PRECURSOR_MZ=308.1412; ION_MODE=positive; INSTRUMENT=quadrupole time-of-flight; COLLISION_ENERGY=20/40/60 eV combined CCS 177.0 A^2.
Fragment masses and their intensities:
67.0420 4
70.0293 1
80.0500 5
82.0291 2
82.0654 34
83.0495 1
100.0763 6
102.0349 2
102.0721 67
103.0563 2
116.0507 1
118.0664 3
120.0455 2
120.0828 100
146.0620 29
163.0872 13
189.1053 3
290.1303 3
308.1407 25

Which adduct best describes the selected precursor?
[M+H]+
Predicted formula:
C15H18FN3O3
Name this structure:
N-[2-(4-cyanophenoxy)ethyl]-4-fluoro-2-(hydroxymethyl)pyrrolidine-1-carboxamide
Write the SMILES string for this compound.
c1(OCCNC(=O)N2CC(F)CC2CO)ccc(C#N)cc1
